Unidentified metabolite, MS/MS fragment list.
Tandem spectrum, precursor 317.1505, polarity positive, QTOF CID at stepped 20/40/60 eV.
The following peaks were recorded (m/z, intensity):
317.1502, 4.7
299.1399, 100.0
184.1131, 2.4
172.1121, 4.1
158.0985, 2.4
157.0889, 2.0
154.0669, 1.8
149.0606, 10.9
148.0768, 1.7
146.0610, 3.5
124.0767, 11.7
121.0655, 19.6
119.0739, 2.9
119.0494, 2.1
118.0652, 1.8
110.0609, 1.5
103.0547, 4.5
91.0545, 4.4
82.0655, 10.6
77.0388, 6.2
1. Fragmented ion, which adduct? [M+H]+
2. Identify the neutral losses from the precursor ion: H2O (water) to 299.1399
3. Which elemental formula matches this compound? C17H20N2O4
4. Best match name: 4-{[2-(3,5-dimethyl-1,2-oxazol-4-yl)propanamido]methyl}-2-methylbenzoic acid
5. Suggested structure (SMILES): Cc1cc(CNC(=O)C(C)c2c(C)noc2C)ccc1C(=O)O
